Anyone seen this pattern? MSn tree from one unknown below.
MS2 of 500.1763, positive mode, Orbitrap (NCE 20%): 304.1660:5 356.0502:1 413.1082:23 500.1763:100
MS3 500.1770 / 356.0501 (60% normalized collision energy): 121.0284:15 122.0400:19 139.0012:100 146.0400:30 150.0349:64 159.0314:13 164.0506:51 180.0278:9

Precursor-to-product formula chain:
C24H27FN5O4S+, minus C7H16N2O gives C17H11FN3O3S+
How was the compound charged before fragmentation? [M+H]+
Suggest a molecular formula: C24H26FN5O4S
Assign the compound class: Benzene and substituted derivatives / Anilides
Compound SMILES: O=C(NCCCN1CCOCC1)c1ccc(OCc2nnc(C(=O)Nc3ccccc3F)s2)cc1
Annotated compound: N-(2-FLUOROPHENYL)-5-[(4-{[3-(MORPHOLIN-4-YL)PROPYL]CARBAMOYL}PHENOXY)METHYL]-1,3,4-THIADIAZOLE-2-CARBOXAMIDE
